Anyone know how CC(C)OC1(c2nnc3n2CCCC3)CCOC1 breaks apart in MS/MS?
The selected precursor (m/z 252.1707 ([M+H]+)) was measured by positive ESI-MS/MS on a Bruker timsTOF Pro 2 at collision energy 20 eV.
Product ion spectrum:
+++, >30%: 192.1141 [C10H14N3O+]; 252.1712 [C13H22N3O2+] | ++, 5-30%: 124.0875 [C6H10N3+]; 150.1033 [C8H12N3+]; 164.0827 [C8H10N3O+]; 164.1191 [C9H14N3+]; 210.1246 [C10H16N3O2+]
CCS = 156.4
